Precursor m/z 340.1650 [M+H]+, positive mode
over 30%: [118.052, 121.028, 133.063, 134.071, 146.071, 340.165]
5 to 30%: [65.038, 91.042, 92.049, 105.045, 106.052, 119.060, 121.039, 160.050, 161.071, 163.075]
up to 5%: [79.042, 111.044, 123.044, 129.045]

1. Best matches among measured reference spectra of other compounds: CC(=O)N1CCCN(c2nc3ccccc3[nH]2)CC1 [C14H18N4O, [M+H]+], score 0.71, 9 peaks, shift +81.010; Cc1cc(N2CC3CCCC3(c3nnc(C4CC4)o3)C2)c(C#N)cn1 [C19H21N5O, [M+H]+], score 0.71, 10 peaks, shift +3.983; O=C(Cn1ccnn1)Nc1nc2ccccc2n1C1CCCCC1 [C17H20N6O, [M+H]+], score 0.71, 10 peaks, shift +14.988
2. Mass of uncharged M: 339.1583
3. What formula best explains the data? C19H21N3O3
4. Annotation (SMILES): CCCCOc1cccc(OCC(=O)Nc2nc3ccccc3[nH]2)c1
5. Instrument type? Orbitrap ID-X, MSn scans merged into one pseudo-MS2
6. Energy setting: merged NCE 20/30/40/45/60
